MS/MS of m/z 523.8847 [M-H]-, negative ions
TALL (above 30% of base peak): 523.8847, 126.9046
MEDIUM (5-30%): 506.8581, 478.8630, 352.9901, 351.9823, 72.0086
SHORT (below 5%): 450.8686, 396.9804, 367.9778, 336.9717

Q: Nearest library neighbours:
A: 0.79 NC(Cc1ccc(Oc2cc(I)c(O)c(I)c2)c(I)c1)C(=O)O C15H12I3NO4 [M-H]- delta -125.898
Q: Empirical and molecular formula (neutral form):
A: C15H13I2NO4
Q: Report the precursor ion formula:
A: C15H12I2NO4-
Q: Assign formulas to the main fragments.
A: 506.8581 C15H9I2O4-, 478.8630 C14H9I2O3-, 396.9804 C15H12INO4-, 352.9901 C14H12INO2-, 351.9823 C14H11INO2-, 336.9717 C14H10IO2-, 126.9046 I-, 72.0086 C2H2NO2-
Q: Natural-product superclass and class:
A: Amino acids and Peptides > Small peptides > Aminoacids
Q: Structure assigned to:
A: 3,3'-Diiodo-L-thyronine
Q: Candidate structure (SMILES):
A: NC(Cc1ccc(Oc2ccc(O)c(I)c2)c(I)c1)C(=O)O
Q: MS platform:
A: Orbitrap ID-X
Q: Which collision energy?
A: 20% (normalized)
